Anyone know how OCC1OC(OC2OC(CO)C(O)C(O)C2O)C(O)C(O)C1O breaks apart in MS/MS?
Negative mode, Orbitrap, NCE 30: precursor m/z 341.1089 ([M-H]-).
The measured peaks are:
| m/z | rel. int. | ion |
|---|---|---|
| 89.024 | 100 | C3H5O3- |
| 59.013 | 54 | C2H3O2- |
| 119.034 | 46 | C4H7O4- |
| 101.024 | 43 | C4H5O3- |
| 71.013 | 40 | C3H3O2- |
| 113.024 | 26 | C5H5O3- |
